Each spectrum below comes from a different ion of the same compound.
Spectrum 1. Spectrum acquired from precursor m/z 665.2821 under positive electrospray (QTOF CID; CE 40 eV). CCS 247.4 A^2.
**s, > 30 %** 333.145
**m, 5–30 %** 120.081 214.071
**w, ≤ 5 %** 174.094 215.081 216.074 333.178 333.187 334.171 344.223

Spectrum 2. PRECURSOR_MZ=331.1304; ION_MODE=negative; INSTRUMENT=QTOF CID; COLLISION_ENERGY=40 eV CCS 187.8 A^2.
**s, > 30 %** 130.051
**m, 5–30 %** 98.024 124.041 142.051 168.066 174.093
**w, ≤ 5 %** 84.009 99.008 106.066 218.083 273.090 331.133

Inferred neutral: 332.1374 from 665.2821 as [2M+H]+; 332.1377 from 331.1304 as [M-H]-
1. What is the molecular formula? C17H20N2O5
2. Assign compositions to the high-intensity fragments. from the [2M+H]+ precursor, 333.145 C17H21N2O5+; 214.071 C9H12NO5+; 120.081 C8H10N+
3. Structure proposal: Cc1ccc(N2CC(C(=O)N3CCOC(C(=O)O)C3)CC2=O)cc1
